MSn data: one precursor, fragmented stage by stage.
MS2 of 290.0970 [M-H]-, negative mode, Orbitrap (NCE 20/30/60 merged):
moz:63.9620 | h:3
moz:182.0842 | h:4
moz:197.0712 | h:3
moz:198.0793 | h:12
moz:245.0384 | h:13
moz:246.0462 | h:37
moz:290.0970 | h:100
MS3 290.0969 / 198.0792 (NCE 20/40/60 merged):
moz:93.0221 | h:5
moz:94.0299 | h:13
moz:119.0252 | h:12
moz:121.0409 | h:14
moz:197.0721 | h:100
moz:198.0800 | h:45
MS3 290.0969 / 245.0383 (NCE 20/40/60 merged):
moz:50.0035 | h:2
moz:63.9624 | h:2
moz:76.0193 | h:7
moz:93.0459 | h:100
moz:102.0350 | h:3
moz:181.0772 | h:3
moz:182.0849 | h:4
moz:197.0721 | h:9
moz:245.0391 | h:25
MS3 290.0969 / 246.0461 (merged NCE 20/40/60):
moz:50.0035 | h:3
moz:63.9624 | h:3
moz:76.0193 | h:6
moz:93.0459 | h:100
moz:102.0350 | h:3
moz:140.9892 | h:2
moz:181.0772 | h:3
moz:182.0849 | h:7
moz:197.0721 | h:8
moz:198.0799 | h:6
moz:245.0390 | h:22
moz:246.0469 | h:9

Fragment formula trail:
C14H16N3O2S-, minus C2H7N gives C12H9N2O2S-
C14H16N3O2S-, minus C2H6N gives C12H10N2O2S-
Question: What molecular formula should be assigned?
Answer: C14H17N3O2S
Question: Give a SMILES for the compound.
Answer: CN(C)S(=O)(=O)c1ccc(NCc2ccccc2)nc1
